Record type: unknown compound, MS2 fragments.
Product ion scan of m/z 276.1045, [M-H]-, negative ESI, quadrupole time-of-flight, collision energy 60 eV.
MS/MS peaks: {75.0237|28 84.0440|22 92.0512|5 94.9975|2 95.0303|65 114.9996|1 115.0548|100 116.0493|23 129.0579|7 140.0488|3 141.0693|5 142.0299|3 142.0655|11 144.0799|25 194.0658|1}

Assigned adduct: [M-H]-. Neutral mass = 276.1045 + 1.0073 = 277.1118 Da.
Of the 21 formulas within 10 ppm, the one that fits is C15H16FNO3 (+1.3 ppm, RDBE 8).
Diagnostic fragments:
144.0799 C10H10N-, loss of C5H5FO3
142.0655 C10H8N-, loss of C5H7FO3
142.0299 C9H4NO-, loss of C6H11FO2
116.0493 C8H6N-, loss of C7H9FO3
115.0548 C9H7-, loss of C6H8FNO3
95.0303 C6H4F-, loss of C9H11NO3
84.0440 C4H6NO-, loss of C11H9FO2
75.0237 C6H3-, loss of C9H12FNO3
What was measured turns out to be C1CC1(C(=O)O)C(=O)NCC1(c2ccccc2F)CC1, i.e. C15H16FNO3.
